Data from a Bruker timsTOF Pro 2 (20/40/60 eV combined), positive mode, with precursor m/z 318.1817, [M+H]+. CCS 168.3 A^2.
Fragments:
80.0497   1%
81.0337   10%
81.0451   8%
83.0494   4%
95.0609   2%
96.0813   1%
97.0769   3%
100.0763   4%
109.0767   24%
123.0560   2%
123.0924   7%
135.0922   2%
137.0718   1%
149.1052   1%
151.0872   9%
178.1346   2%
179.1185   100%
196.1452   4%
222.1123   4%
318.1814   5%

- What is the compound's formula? C17H23N3O3
- In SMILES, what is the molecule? n1cc(C2OCCCC2NC(=O)CCc2ccco2)cn1CC
